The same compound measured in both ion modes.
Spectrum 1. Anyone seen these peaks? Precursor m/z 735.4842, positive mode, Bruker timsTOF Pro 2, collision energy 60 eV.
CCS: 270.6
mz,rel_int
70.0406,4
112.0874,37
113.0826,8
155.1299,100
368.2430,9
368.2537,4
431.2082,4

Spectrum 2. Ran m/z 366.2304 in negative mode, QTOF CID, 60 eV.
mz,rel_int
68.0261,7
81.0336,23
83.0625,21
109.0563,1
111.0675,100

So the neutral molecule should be 367.2385 from 735.4842 as [2M+H]+; 367.2377 from 366.2304 as [M-H]-.
formula: C21H29N5O
fragments: from the [M-H]- precursor, 111.0675 C4H7N4-, 83.0625 C4H7N2-, 68.0261 C2H2N3-
smiles: CC(C)n1cnnc1CN(C)C(=O)NC1C2CCC1Cc1ccccc1C2
